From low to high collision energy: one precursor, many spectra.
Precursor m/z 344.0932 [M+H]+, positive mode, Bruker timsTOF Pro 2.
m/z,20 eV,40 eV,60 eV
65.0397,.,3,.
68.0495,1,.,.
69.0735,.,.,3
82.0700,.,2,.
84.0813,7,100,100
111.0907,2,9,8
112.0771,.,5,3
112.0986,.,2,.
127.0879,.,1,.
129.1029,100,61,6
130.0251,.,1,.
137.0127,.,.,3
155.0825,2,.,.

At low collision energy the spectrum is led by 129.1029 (C6H13N2O+); at high energy, 84.0813 (C5H10N+) takes over.
Question: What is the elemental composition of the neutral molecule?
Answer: C15H19Cl2N3O2
Question: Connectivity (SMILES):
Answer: CC1CCNC(=O)C1NC(=O)NCCc1cc(Cl)cc(Cl)c1
